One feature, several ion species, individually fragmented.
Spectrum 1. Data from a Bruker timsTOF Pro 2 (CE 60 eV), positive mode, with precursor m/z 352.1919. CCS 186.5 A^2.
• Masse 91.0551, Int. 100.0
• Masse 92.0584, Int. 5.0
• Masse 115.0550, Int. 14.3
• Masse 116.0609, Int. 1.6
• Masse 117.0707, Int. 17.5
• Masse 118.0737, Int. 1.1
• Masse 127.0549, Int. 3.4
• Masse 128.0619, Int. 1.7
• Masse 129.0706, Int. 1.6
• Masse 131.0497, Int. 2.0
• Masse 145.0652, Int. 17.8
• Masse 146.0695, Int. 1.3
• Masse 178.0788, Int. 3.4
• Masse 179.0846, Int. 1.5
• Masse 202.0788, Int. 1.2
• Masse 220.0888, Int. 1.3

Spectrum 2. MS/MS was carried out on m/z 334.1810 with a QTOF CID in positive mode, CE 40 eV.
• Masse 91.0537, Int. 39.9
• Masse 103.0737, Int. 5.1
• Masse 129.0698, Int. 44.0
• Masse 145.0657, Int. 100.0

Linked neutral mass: 351.1846 from 352.1919 as [M+H]+; 351.1843 from 334.1810 as [M+H-H2O]+
- Determine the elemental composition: C22H25NO3
- Annotate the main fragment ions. from the [M+H-H2O]+ precursor, 145.0657 C10H9O+; 129.0698 C10H9+; 91.0537 C7H7+
- Best-matching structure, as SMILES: CC(C(=O)N(Cc1ccccc1)CC(C)(C)O)c1cc2ccccc2o1
